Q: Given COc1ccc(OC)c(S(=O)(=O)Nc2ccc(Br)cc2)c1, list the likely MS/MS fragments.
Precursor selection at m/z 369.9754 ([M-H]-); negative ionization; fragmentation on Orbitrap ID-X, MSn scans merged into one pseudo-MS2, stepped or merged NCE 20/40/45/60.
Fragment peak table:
msms <- data.frame(mzs = c(61.9881, 78.9189, 95.0139, 123.0090, 137.0243, 168.0455, 168.9532, 169.0296, 169.9611, 193.9610, 196.0405, 247.9717, 274.9588, 275.9666, 339.9294, 369.9755),
  intensities = c(39, 79, 41, 3, 4, 4, 10, 4, 9, 3, 24, 12, 6, 100, 7, 77))
